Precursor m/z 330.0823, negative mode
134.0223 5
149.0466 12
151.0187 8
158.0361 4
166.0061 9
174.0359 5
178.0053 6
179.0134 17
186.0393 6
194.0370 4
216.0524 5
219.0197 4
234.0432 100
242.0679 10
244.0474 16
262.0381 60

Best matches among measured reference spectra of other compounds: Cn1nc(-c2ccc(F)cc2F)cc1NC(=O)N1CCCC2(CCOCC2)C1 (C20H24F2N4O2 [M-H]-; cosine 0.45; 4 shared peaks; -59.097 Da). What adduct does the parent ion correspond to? [M-H]-. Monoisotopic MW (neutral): 331.0892. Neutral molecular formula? C12H12F3N5O3. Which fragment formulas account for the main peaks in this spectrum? 262.0381 C10H5FN5O3-, 244.0474 C10H6N5O3-, 242.0679 C11H8N5O2-, 234.0432 C9H5FN5O2-, 216.0524 C9H6N5O2-, 149.0466 C6H5N4O-, 134.0223 C5H3F3N-. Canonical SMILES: Cn1cnc2c(C(=O)N3CCOCC3C(F)(F)F)n[nH]c2c1=O. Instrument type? Bruker timsTOF Pro 2. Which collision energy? 40 eV. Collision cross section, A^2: 170.8.
